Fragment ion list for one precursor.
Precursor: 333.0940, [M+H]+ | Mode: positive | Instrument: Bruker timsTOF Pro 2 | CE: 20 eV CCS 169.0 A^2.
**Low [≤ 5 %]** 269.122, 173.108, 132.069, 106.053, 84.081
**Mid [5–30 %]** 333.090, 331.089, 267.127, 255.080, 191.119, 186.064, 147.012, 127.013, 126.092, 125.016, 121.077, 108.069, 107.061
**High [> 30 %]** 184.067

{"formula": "C13H20N2O4S2", "smiles": "CS(C)(=O)=Nc1ccccc1NS(=O)(=O)CC1CCCO1"}
